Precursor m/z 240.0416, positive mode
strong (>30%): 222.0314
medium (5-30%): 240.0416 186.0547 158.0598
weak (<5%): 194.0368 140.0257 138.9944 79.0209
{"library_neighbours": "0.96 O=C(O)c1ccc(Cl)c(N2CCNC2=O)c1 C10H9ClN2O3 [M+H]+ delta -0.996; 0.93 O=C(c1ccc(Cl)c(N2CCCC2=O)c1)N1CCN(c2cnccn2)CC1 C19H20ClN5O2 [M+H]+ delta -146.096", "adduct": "[M+H]+", "candidate_formulas": "C6H11Cl2N5O (+1.1 ppm), C11H10ClNO3 (-2.5 ppm), C5H10F4NO3P (+3.7 ppm), C6H7F2N3O5 (-4.4 ppm); 9 CHNOPSFCl formulas within 5 ppm", "formula": "C11H10ClNO3", "precursor_ion": "C11H11ClNO3+", "groups": "carboxylic acid; lactam; benzene ring; aryl chloride", "smiles": "C1CCN(c2cc(C(=O)O)ccc2Cl)C1=O", "instrument": "Orbitrap ID-X", "collision_energy": "NCE 30%"}
